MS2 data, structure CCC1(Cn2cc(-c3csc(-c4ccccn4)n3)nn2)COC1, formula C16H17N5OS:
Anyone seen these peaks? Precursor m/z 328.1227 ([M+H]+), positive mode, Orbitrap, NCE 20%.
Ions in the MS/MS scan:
43.018 [0.06]
57.033 [0.06]
69.070 [0.09]
99.080 [0.09]
175.032 [0.08]
202.020 [0.05]
202.043 [0.16]
216.059 [0.19]
243.095 [0.09]
253.079 [0.06]
270.106 [0.05]
328.122 [1.00]
